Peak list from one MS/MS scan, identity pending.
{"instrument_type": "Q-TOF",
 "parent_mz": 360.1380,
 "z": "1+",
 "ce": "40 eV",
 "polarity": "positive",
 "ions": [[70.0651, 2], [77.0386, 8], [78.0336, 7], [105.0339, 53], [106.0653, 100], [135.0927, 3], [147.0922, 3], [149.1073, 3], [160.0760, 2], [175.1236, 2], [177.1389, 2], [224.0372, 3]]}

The [M+H]+ assignment implies a neutral mass of 360.1380 - 1.0073 = 359.1307 Da.
Accurate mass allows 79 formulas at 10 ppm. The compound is C18H21N3O3S (+1.0 ppm, 10 rings plus double bonds).
Key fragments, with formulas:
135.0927 C8H11N2+, loss of C10H11NO3S
106.0653 C7H8N+, loss of C11H14N2O3S
105.0339 C7H5O+, loss of C11H17N3O2S; benzoyl
78.0336 C5H4N+, loss of C13H18N2O3S
77.0386 C6H5+, loss of C12H17N3O3S; phenyl
Candidate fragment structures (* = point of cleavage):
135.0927 *N(C)C(C)c1ccccn1
106.0653 *C(C)c1ccccn1
105.0339 *C(=O)c1ccccc1
78.0336 *c1ccccn1
Candidate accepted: CC(c1ccccn1)N(C)S(=O)(=O)C1CN(C(=O)c2ccccc2)C1, C18H21N3O3S.
